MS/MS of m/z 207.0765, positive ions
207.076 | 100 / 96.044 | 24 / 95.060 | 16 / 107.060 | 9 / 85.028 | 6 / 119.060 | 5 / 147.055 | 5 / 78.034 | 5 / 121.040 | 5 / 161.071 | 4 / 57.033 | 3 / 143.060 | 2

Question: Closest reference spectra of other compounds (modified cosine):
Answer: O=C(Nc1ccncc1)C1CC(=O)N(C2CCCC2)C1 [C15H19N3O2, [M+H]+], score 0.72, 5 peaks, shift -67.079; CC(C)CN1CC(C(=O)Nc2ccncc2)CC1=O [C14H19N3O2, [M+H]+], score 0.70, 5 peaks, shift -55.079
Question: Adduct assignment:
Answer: [M+H]+
Question: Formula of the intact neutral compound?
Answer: C10H10N2O3
Question: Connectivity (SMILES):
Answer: CC1(C(=O)O)CC(=O)N=C2C=CC=CN21
Question: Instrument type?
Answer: Orbitrap ID-X
Question: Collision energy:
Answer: NCE 15/20/45/60 merged
